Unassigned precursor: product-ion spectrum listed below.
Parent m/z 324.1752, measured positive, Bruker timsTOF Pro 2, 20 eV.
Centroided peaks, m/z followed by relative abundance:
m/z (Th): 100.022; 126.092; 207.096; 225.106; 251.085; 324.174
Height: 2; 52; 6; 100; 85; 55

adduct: [M+H]+
formula: C16H25N3O2S
groups: amide; urea; piperidine; thiophene
smiles: C(=O)(NCC(C)C)N1CCCC(CC(=O)Nc2ccsc2)C1
name: N-(2-methylpropyl)-3-{[(thiophen-3-yl)carbamoyl]methyl}piperidine-1-carboxamide
